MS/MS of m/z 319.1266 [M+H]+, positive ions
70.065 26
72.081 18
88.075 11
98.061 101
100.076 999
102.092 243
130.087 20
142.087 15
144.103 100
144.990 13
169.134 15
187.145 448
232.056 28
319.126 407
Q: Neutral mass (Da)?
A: 318.1184
Q: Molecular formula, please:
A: C12H22N4O2S2
Q: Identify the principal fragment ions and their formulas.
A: 187.145 C9H19N2O2+; 102.092 C5H12NO+; 100.076 C5H10NO+
Q: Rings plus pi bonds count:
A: 4
Q: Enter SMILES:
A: CSc1nnc(CN(C)CC(O)CN2CCOCC2)s1
Q: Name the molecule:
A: 1-[methyl({[5-(methylsulfanyl)-1,3,4-thiadiazol-2-yl]methyl})amino]-3-(morpholin-4-yl)propan-2-ol
Q: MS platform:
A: Bruker timsTOF Pro 2
Q: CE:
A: 20/40/60 eV combined
Q: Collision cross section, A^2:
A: 167.9
